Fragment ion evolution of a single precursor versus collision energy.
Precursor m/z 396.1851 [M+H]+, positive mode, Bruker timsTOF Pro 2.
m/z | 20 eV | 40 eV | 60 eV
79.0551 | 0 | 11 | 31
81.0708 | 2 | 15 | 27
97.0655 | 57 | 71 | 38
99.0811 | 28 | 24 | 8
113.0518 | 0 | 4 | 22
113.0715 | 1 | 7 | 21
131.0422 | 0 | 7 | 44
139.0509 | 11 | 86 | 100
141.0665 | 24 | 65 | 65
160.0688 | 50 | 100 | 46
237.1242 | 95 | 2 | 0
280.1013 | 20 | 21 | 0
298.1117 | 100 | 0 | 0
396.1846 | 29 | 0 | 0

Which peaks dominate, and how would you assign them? 298.1117 C12H14F2N5O2+; 280.1013 C12H12F2N5O+; 237.1242 C12H17N2O3+; 160.0688 C6H8F2N3+; 131.0422 C5H5F2N2+; 113.0715 C5H9N2O+; 99.0811 C6H11O+; 97.0655 C6H9O+
From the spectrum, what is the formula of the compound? C18H23F2N5O3
Proposed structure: Cc1nn(C)c(OCC2CCCCO2)c1C(=O)NCc1nccc(C(F)F)n1
